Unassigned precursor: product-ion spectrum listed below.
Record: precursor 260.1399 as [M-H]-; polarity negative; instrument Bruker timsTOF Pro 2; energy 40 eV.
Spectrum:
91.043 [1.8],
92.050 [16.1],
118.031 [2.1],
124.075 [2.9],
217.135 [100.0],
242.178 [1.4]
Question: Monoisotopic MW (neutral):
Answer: 261.1477
Question: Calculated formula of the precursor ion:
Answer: C14H18N3O2-
Question: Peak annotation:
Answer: 217.135 C13H17N2O-, 92.050 C6H6N-
Question: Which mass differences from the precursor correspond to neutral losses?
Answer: CHNO (isocyanic acid) to 217.135
Question: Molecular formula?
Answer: C14H19N3O2
Question: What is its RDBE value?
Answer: 7
Question: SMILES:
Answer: CC1CCCN(C(=O)c2cccc(NC(N)=O)c2)C1
